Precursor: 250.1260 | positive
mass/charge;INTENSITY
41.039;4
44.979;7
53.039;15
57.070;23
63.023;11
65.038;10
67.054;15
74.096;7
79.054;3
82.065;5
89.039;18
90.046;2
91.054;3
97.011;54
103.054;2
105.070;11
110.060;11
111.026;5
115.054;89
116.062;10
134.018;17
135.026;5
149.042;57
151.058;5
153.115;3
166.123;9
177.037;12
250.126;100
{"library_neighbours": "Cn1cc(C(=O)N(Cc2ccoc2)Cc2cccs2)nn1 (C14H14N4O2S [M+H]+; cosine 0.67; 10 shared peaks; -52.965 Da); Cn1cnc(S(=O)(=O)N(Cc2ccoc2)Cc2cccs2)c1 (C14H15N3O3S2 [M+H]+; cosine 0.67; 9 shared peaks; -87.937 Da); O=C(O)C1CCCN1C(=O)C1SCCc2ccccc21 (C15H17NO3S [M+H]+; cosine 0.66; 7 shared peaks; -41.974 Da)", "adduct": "[M+H]+", "formula": "C14H19NOS", "fragments": "149.042 C9H9S+, 97.011 C5H5S+, 67.054 C5H7+, 57.070 C4H9+, 53.039 C4H5+", "diagnostic_ions": "57.070 = butyl cation", "class": "Lipids and lipid-like molecules > Fatty Acyls > Fatty amides", "smiles": "CC(C)CNC(=O)C=CC=CCc1cccs1", "name": "(2E,4E)-N-Isobutyl-6-(2-thienyl)hexa-2,4-dienamide", "main_family": "Asteraceae", "instrument": "Orbitrap ID-X, MSn scans merged into one pseudo-MS2", "collision_energy": "NCE 20/30/40/60 merged"}
